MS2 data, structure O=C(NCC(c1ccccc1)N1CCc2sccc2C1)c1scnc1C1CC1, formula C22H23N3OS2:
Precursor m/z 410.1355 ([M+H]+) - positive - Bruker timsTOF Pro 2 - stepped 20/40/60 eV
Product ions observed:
91.055 76
97.012 319
124.022 456
140.054 32
152.017 942
271.091 999
300.117 25
410.136 315
